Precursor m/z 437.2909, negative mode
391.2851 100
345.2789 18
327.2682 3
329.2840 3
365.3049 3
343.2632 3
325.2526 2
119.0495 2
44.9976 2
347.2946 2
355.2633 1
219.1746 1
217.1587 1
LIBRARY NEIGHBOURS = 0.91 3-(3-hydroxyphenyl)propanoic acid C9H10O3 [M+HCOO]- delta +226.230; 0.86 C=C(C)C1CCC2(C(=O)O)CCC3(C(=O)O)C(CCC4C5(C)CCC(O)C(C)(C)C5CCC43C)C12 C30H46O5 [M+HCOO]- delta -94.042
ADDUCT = [M+HCOO]-
NEUTRAL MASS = 392.2927
FORMULA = C24H40O4
FRAGMENTS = 391.2851 C24H39O4-, 345.2789 C23H37O2-, 329.2840 C23H37O-, 327.2682 C23H35O-
RDBE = 5
SMILES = CC(CCC(=O)O)C1CCC2C3C(O)CC4CCCCC4(C)C3CC(O)C12C
NAME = Isodeoxycholic acid
INSTRUMENT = Orbitrap ID-X
COLLISION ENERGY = NCE 15/20/60 merged
